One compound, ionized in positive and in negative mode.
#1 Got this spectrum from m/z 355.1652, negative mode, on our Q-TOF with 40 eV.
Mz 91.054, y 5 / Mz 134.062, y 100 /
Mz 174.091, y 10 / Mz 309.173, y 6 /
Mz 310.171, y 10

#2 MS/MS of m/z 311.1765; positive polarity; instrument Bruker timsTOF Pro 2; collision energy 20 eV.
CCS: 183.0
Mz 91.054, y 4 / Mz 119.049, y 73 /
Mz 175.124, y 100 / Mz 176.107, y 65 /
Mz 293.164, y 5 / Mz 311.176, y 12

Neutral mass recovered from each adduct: 310.1670 from 355.1652 as [M+HCOO]-, 310.1692 from 311.1765 as [M+H]+.
Question: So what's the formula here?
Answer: C19H22N2O2
Question: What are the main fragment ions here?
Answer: from the [M+H]+ precursor, 293.164 C19H21N2O+; 176.107 C11H14NO+; 175.124 C11H15N2+; 119.049 C8H7O+; 91.054 C7H7+
Question: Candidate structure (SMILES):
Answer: Cc1cccc(C(=O)NCC(C)NC(=O)c2cccc(C)c2)c1
Question: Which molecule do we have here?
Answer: 3-methyl-N-{1-methyl-2-[(3-methylbenzoyl)amino]ethyl}benzamide
